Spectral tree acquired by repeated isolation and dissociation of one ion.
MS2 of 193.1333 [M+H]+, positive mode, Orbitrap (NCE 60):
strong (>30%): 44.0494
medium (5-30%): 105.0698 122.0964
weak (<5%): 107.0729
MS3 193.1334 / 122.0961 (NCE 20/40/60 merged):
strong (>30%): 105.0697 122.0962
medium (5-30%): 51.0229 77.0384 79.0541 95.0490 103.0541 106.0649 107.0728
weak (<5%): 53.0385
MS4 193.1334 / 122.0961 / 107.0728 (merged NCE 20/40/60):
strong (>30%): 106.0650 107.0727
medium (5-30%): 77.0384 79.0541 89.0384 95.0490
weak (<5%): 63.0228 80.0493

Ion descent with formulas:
C11H17N2O+, minus C3H5NO gives C8H12N+, minus CH3 gives C7H9N+
1. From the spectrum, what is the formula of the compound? C11H16N2O
2. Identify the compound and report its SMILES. C(C)(N)C(=O)Nc1c(C)cccc1C
3. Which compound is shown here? tocainide
